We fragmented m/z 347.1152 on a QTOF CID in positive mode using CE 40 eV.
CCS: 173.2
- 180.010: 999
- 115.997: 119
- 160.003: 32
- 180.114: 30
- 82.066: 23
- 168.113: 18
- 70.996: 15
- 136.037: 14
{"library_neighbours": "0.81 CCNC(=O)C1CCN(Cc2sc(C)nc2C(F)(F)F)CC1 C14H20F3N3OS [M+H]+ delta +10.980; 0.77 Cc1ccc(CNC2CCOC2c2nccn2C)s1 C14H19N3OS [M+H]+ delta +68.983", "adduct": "[M+H]+", "candidate_formulas": "C14H17F3N4OS (+1.2 ppm), C18H19ClN2O3 (-1.4 ppm), C9H21ClFN6O3P (-1.8 ppm), C13H28Cl2N2S2 (+2.4 ppm); 88 CHNOPSFCl formulas within 10 ppm", "formula": "C14H17F3N4OS", "smiles": "c1(CN2CCC(c3nc(C)no3)CC2)cnc(CC(F)(F)F)s1"}
